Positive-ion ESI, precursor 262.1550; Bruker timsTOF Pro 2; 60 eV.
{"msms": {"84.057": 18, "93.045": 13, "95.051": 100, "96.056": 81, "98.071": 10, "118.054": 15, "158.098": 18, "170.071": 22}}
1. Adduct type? [M+H]+
2. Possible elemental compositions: C14H19N3O2 (0.0 ppm), C9H20ClN7 (+3.3 ppm), C7H16FN9O (+5.9 ppm); 9 CHNOPSFCl formulas within 10 ppm
3. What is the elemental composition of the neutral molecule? C14H19N3O2
4. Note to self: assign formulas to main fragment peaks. 170.071 C10H8N3+, 96.056 C4H6N3+, 95.051 C6H7O+
5. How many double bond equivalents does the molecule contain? 7
6. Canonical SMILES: c1cc(C)oc1Cn1nccc1NC(=O)CC(C)C
